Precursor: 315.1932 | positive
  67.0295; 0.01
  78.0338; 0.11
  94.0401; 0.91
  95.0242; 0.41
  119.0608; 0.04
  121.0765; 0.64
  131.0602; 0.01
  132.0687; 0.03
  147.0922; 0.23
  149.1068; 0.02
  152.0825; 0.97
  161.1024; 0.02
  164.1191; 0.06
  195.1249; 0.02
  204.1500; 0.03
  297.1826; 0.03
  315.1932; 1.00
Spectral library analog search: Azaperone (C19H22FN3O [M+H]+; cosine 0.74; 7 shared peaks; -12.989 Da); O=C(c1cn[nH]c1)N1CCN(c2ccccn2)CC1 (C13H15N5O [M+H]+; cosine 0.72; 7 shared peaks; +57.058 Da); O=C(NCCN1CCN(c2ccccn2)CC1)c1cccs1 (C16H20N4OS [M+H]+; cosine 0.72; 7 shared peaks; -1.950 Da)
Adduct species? [M+H]+
Neutral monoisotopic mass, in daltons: 314.1855
Which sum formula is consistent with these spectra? C16H22N6O
Elemental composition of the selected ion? C16H23N6O+
MS2 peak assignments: 152.0825 C7H10N3O+; 147.0922 C9H11N2+; 121.0765 C7H9N2+; 95.0242 C4H3N2O+; 94.0401 C4H4N3+
Identify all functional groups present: amide; tertiary amine; pyridine; piperazine; pyrazole
Proposed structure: CC(CN1CCN(c2ccccn2)CC1)NC(=O)c1cc[nH]n1
Instrument: Bruker timsTOF Pro 2
Collision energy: 20/40/60 eV combined
CCS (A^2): 177.4
